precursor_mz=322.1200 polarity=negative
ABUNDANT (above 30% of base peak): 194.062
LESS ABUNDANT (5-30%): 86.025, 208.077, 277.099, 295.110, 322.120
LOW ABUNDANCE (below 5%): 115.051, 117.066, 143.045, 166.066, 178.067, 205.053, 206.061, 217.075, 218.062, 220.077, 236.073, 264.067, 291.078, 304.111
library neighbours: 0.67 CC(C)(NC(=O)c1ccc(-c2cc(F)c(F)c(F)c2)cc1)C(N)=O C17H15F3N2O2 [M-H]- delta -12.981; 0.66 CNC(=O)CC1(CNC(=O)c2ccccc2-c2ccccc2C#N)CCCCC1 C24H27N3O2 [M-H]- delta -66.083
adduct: [M-H]-
candidate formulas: C9H19FN7O3P (+0.5 ppm), C18H17N3O3 (+0.9 ppm), C10H18F5N3O3 (+1.4 ppm), C15H21ClF3NO (+2.8 ppm), C15H21N3O3S (-9.6 ppm); 44 CHNOPSFCl formulas within 10 ppm
formula: C18H17N3O3
precursor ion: C18H16N3O3-
fragments: 295.110 C17H15N2O3-; 277.099 C17H13N2O2-; 208.077 C14H10NO-; 194.062 C13H8NO-; 86.025 C3H4NO2-
neutral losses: CHN (hydrogen cyanide) to 295.110, CH3NO (formamide (or NH3 + CO)) to 277.099
smiles: c1ccc(C(=O)NCC(O)C(=O)NC)c(-c2ccccc2C#N)c1
instrument: Bruker timsTOF Pro 2
collision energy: stepped 20/40/60 eV
ccs: 175.4
